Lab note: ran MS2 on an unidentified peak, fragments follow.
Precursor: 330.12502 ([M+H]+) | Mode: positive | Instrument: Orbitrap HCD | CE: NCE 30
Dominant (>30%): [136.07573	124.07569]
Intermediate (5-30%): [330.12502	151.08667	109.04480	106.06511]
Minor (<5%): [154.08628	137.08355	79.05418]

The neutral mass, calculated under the [M+H]+ assumption, is 330.12502 - 1.0073 = 329.1177 Da.
Formula: C17H16FN3O3, +0.5 ppm, RDBE 11 (one of 28 candidates at 5 ppm).
Assigned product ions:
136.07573 C8H10NO+, loss of C9H7FN2O2
124.07569 C7H10NO+, loss of C10H7FN2O2
109.04480 C7H6F+, loss of C10H11N3O3; fluorobenzyl
106.06511 C7H8N+, loss of C10H9FN2O3
Formula C17H16FN3O3 - structure O(C)c1ccc(C)nc1Cn1c(Cc2ccc(F)cc2)noc1=O.
